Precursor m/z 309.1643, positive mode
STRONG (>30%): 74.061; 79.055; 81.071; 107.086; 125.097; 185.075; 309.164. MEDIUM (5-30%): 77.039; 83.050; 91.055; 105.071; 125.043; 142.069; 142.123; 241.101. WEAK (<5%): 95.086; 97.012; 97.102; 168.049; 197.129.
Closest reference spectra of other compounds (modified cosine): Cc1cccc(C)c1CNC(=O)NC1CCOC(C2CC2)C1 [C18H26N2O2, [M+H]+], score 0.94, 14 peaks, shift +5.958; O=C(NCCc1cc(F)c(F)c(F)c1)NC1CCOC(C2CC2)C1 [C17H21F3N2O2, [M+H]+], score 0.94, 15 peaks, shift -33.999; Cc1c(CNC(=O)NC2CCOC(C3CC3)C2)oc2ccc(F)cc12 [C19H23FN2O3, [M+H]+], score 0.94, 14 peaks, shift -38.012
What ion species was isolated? [M+H]+
Candidate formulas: C15H29ClO2S (-2.1 ppm), C16H24N2O2S (+3.8 ppm), C21H24S (-9.2 ppm); 28 CHNOPSFCl formulas within 10 ppm
Give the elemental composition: C16H24N2O2S
Note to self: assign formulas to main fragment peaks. 185.075 C8H13N2OS+; 107.086 C8H11+; 79.055 C6H7+
Sum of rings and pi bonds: 6
Substructures: urea, thiophene
Write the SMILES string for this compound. c1cscc1C(C)CNC(=O)NC1CCOC(C2CC2)C1
Can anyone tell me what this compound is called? 1-(2-cyclopropyloxan-4-yl)-3-[2-(thiophen-3-yl)propyl]urea
MS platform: Bruker timsTOF Pro 2
Collision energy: 20 eV
CCS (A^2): 171.2
